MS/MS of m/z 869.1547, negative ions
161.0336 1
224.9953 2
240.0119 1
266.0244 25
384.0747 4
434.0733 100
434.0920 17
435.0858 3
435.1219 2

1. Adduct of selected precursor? [2M-H]-
2. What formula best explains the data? C18H15F2N5O4S
3. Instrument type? Bruker timsTOF Pro 2
4. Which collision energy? 60 eV
5. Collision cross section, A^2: 261.4
